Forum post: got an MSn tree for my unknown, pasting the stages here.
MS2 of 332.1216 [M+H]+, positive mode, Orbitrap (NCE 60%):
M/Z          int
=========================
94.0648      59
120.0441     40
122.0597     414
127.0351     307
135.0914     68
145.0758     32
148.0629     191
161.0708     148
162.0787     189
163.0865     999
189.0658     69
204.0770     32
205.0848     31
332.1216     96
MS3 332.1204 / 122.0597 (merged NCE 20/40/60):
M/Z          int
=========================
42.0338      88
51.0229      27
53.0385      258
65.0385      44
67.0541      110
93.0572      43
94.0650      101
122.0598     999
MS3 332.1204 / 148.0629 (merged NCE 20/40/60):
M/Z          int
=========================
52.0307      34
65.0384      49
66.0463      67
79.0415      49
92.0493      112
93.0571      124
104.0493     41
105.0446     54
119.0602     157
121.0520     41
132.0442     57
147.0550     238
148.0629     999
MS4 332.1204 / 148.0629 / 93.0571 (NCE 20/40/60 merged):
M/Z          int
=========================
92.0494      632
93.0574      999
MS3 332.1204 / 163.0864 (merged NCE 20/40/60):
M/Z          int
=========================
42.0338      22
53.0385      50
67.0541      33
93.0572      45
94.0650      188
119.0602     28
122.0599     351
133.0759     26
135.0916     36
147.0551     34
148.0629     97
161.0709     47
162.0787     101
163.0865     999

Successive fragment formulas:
C17H16F2N3O2+, minus C9H8F2NO gives C8H8N2O+, minus C2HNO gives C6H7N+
C17H16F2N3O2+, minus C8H5F2NO gives C9H11N2O+
Q: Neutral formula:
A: C17H15F2N3O2
Q: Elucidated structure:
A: Cn1ccc2c(cc(C(=O)NCc3cc(F)cc(F)c3)n2C)c1=O
Q: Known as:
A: N-[(3,5-DIFLUOROPHENYL)METHYL]-1,5-DIMETHYL-4-OXO-1H,4H,5H-PYRROLO[3,2-C]PYRIDINE-2-CARBOXAMIDE
